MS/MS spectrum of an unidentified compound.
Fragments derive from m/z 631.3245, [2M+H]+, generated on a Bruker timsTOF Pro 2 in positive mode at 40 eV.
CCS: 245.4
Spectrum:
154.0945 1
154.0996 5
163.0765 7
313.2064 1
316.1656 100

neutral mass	315.1583
precursor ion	C34H43N6O6+
formula	C17H21N3O3
smiles	Cc1n[nH]c(C)c1CC(=O)NC(C)(C)c1ccc2c(c1)OCO2
name	N-[2-(1,3-dioxaindan-5-yl)propan-2-yl]-2-(3,5-dimethyl-1H-pyrazol-4-yl)acetamide
